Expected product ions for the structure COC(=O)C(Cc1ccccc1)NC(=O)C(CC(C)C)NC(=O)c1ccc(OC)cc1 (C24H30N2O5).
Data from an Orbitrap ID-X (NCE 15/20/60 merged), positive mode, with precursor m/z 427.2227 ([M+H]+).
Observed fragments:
120.0805 (58, C8H10N+), 135.0438 (999, C8H7O2+), 180.1020 (111, C10H14NO2+), 220.1333 (357, C13H18NO2+), 248.1280 (656, C14H18NO3+)
